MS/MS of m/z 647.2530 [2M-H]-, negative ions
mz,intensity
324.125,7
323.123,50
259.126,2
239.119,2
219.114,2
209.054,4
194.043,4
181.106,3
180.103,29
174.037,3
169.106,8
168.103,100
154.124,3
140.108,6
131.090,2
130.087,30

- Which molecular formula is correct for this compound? C13H19F3N2O4
- Fragment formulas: 323.123 C13H18F3N2O4-; 209.054 C7H8F3N2O2-; 194.043 C7H7F3NO2-; 180.103 C10H14NO2-; 174.037 C7H6F2NO2-; 168.103 C9H14NO2-; 140.108 C8H14NO-; 130.087 C6H12NO2-
- Substructure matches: carboxylic acid; amide; lactam; trifluoromethyl
- Name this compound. (2S)-4-methyl-2-{[5-oxo-1-(2,2,2-trifluoroethyl)pyrrolidin-3-yl]formamido}pentanoic acid
- Predicted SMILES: C(=O)(NC(CC(C)C)C(=O)O)C1CC(=O)N(CC(F)(F)F)C1
- Instrument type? Bruker timsTOF Pro 2
- Energy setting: 60 eV
- Collision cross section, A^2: 247.6
